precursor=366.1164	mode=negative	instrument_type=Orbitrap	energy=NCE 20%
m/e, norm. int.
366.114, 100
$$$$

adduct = [M-H]-
neutral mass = 367.1233
candidate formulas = C8H24Cl2FN9S (+0.1 ppm), C22H14FN5 (+1.0 ppm), C12H23FN5O3PS (-1.8 ppm); 45 CHNOPSFCl formulas within 5 ppm
formula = C22H14FN5
rdbe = 18
